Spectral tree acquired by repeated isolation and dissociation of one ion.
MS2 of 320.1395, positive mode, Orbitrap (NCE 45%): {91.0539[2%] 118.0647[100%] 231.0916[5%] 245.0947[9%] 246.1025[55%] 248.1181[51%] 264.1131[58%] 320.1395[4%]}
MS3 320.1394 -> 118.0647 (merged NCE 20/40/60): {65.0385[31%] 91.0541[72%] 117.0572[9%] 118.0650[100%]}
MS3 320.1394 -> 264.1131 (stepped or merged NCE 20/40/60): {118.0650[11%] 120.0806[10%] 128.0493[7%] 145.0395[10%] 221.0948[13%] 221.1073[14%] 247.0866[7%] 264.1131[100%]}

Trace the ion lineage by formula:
C19H18N3O2+ -(C11H10N2O2)-> C8H8N+
C19H18N3O2+ -(C3H4O)-> C16H14N3O+
adduct	[M+H]+
formula	C19H17N3O2
smiles	CCOC(=O)c1nc(N2CCc3ccccc32)c2ccccc2n1
name	ethyl 4-(2,3-dihydro-1H-indol-1-yl)quinazoline-2-carboxylate
